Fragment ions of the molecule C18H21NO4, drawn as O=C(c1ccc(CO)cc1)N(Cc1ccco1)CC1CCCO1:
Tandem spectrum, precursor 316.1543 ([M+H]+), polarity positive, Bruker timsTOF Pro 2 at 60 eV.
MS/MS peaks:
+++ > 30 % | 81.034 [C5H5O+]
++ 5–30 % | 135.045 [C8H7O2+], 89.039 [C7H5+]
+ ≤ 5 % | 107.050 [C7H7O+], 77.039 [C6H5+]
